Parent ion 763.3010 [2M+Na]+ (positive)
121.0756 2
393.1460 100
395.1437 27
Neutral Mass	370.1560
Formula	C20H23ClN4O
Precursor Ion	C40H46Cl2N8NaO2+
Rdbe	11
Smiles	CC(C)n1cc2c(n1)C(NC(=O)Cc1c[nH]c3cccc(Cl)c13)CCC2
Instrument	Bruker timsTOF Pro 2
Collision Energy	60 eV
Ccs	264.1
